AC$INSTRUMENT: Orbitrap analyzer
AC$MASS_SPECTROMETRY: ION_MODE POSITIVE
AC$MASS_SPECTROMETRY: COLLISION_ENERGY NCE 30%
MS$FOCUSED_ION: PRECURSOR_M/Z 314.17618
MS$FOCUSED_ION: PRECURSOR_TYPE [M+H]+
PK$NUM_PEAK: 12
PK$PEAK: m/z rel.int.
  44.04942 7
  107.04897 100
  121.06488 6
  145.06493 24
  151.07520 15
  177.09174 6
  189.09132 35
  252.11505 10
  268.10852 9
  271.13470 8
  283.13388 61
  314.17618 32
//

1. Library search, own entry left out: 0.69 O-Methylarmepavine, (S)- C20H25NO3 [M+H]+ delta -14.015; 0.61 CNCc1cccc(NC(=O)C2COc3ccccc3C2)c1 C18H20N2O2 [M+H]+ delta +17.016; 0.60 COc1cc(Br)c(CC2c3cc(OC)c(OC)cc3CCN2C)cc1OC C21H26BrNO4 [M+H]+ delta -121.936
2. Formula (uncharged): C19H23NO3
3. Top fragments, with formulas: 283.13388 C18H19O3+, 189.09132 C12H13O2+, 107.04897 C7H7O+
4. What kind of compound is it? Organoheterocyclic compounds > Isoquinolines and derivatives > Benzylisoquinolines
5. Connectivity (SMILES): C1Cc2cc(OC)c(OC)cc2C(Cc2ccc(O)cc2)N1C
6. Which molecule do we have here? Armepavine
7. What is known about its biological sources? Nelumbo nucifera, Berberis integerrima and 8 more
